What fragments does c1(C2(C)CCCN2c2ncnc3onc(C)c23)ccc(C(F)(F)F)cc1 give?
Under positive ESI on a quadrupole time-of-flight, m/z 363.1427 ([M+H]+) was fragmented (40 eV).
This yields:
{"x": [107.0246, 124.0515, 142.0782, 149.0474, 151.0622, 159.0426, 163.0628, 165.0522, 167.0675, 173.0655, 185.0581, 191.0689, 193.0837, 211.0732, 213.0896, 278.0795], "h": [30, 18, 16, 19, 62, 40, 16, 54, 16, 29, 100, 43, 23, 28, 42, 16]}
CCS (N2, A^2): 182.2
